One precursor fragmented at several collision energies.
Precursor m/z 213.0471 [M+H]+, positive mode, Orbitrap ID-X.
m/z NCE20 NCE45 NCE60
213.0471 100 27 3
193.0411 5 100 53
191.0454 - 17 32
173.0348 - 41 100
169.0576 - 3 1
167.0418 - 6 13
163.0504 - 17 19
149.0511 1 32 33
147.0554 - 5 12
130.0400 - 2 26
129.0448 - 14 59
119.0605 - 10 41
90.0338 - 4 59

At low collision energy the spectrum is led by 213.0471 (C9H7F2N2O2+); at high energy, 173.0348 (C9H5N2O2+) takes over.
Peak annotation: 193.0411 C9H6FN2O2+; 173.0348 C9H5N2O2+; 167.0418 C8H5F2N2+; 163.0504 C8H7N2O2+; 149.0511 C8H6FN2+; 147.0554 C8H7N2O+; 129.0448 C8H5N2+; 119.0605 C7H7N2+
Formula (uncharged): C9H6F2N2O2
Enter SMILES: O=C(O)c1ccc2nc(C(F)F)[nH]c2c1
